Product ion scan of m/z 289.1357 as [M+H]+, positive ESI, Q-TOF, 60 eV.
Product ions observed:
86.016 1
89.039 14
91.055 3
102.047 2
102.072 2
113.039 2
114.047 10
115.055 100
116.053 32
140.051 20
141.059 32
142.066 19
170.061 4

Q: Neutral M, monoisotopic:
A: 288.1274
Q: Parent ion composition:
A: C16H18FN2O2+
Q: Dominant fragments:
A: 115.055 C9H7+; 114.047 C9H6+; 89.039 C7H5+
Q: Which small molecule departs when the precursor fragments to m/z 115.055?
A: C7H11FN2O2
Q: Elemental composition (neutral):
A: C16H17FN2O2
Q: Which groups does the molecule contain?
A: amide, alcohol, nitrile, benzene ring, pyrrolidine
Q: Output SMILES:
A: N#CC1(c2ccc(C(=O)N3CC(F)CC3CO)cc2)CC1
